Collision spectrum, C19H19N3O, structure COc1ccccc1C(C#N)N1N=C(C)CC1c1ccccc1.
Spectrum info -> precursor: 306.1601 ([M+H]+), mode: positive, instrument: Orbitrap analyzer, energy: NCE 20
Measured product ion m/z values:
    m/z (Th)          int   annotation
--------------------------------------
     146.060         1.00      C9H8NO+
     159.092         0.11    C10H11N2+
     160.099         0.06    C10H12N2+
      91.054         0.04        C7H7+
     118.065         0.04       C8H8N+
     306.160         0.03   C19H20N3O+
